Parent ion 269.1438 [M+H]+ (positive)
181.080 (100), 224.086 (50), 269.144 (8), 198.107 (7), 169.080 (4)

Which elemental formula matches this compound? C12H20N4OS. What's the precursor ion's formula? C12H21N4OS+. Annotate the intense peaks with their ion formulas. 224.086 C10H14N3OS+; 198.107 C9H16N3S+; 181.080 C9H13N2S+; 169.080 C8H13N2S+. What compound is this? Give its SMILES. CCNC(=O)NCCc1csc(N2CCCC2)n1. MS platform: Bruker timsTOF Pro 2. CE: 20 eV. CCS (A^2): 161.1.
